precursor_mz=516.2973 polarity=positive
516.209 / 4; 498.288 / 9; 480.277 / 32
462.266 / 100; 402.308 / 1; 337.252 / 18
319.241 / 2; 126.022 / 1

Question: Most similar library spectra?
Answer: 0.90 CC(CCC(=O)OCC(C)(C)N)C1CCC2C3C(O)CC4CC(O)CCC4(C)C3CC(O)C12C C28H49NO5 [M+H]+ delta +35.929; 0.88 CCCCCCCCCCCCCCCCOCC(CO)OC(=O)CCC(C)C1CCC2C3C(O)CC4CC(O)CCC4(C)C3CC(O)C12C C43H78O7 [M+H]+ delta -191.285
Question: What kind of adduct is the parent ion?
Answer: [M+H]+
Question: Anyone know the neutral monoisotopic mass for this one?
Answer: 515.2917
Question: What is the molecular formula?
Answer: C26H45NO7S
Question: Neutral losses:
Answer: H4O2 (two waters) to 480.277
Question: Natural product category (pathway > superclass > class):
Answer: Terpenoids / Steroids
Question: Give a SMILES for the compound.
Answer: CC(CCC(=O)NCCS(=O)(=O)O)C1CCC2C3C(O)CC4CC(O)CCC4(C)C3CC(O)C12C
Question: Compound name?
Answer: Taurocholic acid
Question: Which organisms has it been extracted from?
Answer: Homo sapiens
Question: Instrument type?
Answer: Orbitrap ID-X
Question: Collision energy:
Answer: NCE 15%
